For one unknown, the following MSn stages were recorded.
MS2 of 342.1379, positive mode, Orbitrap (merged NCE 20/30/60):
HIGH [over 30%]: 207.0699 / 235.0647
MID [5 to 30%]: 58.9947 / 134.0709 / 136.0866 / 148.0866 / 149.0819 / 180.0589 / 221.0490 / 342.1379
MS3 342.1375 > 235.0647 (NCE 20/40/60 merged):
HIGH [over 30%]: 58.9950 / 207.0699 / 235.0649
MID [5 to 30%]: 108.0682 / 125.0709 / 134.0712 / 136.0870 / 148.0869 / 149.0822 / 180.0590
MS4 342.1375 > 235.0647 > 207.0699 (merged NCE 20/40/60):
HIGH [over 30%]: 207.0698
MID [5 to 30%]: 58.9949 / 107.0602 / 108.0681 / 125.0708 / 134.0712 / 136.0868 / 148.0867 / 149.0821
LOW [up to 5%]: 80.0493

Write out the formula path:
C17H20N5OS+ -(C7H9N)-> C10H11N4OS+ -(CO)-> C9H11N4S+
ADDUCT: [M+H]+
FORMULA: C17H19N5OS
SMILES: n1c(C)cc(C)n2nc(SC(C)C(=O)Nc3ccc(C)cc3)nc12
